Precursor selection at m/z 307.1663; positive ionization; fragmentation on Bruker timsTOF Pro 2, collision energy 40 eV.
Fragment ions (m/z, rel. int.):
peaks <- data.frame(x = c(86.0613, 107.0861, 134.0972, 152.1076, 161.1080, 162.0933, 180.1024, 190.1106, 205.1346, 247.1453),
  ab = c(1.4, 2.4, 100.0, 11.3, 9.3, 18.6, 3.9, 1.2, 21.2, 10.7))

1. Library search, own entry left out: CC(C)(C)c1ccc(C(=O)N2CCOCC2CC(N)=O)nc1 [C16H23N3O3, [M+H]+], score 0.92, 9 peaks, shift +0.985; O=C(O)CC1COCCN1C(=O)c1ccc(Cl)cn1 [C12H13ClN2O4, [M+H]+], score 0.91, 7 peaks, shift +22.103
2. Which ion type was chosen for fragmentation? [M+H]+
3. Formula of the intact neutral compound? C16H22N2O4
4. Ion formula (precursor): C16H23N2O4+
5. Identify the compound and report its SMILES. CC(C)(C)c1ccc(C(=O)N2CCOCC2CC(=O)O)nc1
